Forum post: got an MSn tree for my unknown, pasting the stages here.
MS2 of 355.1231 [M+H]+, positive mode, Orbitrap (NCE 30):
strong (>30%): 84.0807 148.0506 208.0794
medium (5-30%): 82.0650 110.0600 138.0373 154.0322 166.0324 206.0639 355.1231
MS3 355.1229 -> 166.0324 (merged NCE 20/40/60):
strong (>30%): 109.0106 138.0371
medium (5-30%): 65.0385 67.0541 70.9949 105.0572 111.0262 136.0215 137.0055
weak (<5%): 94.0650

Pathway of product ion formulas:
C18H19N4O2S+ -(C10H11N3O)-> C8H8NOS+
Formula	C18H18N4O2S
Smiles	O=C(Cc1cccs1)N1CCC(n2cnc3ncccc3c2=O)CC1
